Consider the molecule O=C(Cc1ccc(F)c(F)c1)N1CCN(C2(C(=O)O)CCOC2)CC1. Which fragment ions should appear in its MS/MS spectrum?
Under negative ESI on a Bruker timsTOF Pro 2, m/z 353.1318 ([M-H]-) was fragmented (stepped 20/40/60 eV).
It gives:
353.132:323[C17H19F2N2O4-] 279.132:36[C15H17F2N2O-] 199.109:999[C9H15N2O3-] 153.016:327[C8H3F2O-] 127.037:228[C7H5F2-] 125.109:65[C7H13N2-] 107.031:32
CCS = 184.6
